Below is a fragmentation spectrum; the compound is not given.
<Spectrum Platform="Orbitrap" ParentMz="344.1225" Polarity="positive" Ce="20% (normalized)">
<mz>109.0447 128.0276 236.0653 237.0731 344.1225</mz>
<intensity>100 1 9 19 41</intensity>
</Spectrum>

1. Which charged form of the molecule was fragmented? [M+H]+
2. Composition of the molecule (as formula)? C18H18FN3OS
3. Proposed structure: Cc1ccccc1OCc1nnc(SCc2ccc(F)cc2)n1C
